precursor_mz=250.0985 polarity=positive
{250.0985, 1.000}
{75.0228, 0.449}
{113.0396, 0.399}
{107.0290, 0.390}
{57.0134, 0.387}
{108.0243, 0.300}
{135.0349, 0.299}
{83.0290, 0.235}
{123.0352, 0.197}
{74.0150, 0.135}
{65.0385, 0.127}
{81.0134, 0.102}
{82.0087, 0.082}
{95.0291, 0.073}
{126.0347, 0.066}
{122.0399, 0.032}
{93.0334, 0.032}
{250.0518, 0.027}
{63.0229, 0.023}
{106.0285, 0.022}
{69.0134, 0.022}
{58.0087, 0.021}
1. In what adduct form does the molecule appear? [M+H]+
2. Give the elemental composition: C12H12FN3O2
3. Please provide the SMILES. CC(C)c1nc(C(=O)O)nn1-c1cccc(F)c1
4. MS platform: Orbitrap ID-X, MSn scans merged into one pseudo-MS2
5. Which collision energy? merged NCE 20/40/60
